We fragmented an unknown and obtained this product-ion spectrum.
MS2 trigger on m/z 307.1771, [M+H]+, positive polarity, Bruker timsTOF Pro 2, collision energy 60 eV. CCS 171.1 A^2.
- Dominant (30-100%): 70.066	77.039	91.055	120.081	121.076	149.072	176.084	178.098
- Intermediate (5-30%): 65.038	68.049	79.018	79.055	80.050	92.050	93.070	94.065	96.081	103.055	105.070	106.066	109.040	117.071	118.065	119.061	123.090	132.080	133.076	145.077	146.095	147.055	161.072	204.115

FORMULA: C15H22N4O3
SMILES: C(=O)(C(C)OCC=C)N1CCCC(c2cc(C(N)=O)[nH]n2)C1
